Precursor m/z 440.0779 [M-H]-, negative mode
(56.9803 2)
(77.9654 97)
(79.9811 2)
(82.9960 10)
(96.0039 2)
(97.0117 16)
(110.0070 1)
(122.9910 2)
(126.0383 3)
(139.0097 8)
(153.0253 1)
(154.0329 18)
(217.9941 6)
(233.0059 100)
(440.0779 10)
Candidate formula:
C18H23N3O4S3
functional_groups:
amide, sulfonamide, piperidine, thiophene
SMILES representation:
CN(C)C(=O)c1csc(S(=O)(=O)N2CCC(C(=O)NCc3cccs3)CC2)c1
Record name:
1-{[4-(DIMETHYLCARBAMOYL)THIOPHEN-2-YL]SULFONYL}-N-[(THIOPHEN-2-YL)METHYL]PIPERIDINE-4-CARBOXAMIDE
Instrument:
Orbitrap ID-X, MSn scans merged into one pseudo-MS2
Energy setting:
stepped or merged NCE 20/40/45/60
